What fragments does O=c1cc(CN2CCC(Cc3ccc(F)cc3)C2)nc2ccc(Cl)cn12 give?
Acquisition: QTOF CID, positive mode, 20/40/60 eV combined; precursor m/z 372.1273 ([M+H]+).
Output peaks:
intense, above 30% of base peak at m/z 372.128	193.017	165.022.
moderate, 5-30% at m/z 167.038	109.045	149.077	139.006	354.117.
